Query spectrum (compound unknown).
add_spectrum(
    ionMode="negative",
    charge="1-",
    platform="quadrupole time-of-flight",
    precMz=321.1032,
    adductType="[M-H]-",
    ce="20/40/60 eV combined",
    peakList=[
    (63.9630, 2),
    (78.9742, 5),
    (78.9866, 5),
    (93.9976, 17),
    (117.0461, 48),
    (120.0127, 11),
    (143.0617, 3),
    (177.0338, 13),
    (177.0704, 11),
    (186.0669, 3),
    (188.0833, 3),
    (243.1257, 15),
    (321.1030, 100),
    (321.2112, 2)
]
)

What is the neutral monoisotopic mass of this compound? 322.1100
Fragment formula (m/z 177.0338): C5H9N2O3S-
Composition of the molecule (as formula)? C14H18N4O3S
Unsaturation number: 8
Key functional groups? amide, sulfonamide, benzene ring, pyrazole
Predicted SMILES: CS(=O)(=O)N1CCCN(C(=O)c2n[nH]c3ccccc23)CC1
